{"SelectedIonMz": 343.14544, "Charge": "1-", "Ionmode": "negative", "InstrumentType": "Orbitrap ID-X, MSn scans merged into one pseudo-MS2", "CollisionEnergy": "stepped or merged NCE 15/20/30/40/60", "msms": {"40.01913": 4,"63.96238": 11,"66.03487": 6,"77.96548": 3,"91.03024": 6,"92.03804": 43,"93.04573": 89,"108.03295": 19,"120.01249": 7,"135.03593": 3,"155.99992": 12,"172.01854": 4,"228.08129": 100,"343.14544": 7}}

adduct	[M-H]-
formula	C14H24N4O4S
precursor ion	C14H23N4O4S-
fragments	228.08129 C9H14N3O2S-; 93.04573 C5H5N2-; 92.03804 C5H4N2-
smiles	CCC(CO)NC(=O)Nc1ccc(S(=O)(=O)NC(C)(C)C)cn1
